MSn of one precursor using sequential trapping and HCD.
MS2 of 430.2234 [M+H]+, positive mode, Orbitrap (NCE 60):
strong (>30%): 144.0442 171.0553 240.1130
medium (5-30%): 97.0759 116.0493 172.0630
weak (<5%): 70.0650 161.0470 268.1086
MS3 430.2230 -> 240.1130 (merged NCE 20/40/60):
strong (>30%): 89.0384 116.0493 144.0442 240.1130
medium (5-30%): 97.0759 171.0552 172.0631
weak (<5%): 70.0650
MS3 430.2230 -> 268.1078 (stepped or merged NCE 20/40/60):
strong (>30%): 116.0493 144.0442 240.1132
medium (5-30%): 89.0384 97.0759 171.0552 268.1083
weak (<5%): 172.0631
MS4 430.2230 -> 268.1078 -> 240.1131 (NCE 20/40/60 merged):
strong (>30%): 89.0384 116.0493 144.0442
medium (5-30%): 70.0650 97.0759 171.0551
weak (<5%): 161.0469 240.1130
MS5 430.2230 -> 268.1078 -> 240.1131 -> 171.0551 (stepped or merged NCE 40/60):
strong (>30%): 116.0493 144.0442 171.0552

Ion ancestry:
C25H28N5O2+ -(C11H14N2O)-> C14H14N3O+
C25H28N5O2+ -(C10H14N2)-> C15H14N3O2+ -(CO)-> C14H14N3O+ -(C4H7N)-> C10H7N2O+
formula: C25H27N5O2
smiles: CCCc1nnc(-c2cc3ccccc3n2CC(=O)N2CCN(c3ccccc3)CC2)o1
